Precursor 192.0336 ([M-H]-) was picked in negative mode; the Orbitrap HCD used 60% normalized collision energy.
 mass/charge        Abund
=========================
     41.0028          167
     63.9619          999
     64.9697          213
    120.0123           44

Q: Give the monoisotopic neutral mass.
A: 193.0409
Q: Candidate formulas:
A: C6H11NO4S (0.0 ppm), C9H8ClN3 (+1.0 ppm), C5H9FN3O2P (-4.0 ppm), C7H4FN5O (+4.6 ppm), C6H9ClFN3O (-4.9 ppm)
Q: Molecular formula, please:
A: C6H11NO4S
Q: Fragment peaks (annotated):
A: 120.0123 C3H6NO2S-; 64.9697 HO2S-; 63.9619 O2S-; 41.0028 C2HO-
Q: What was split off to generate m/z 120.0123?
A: C3H4O2
Q: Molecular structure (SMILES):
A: CCS(=O)(=O)N1CC(C(=O)O)C1
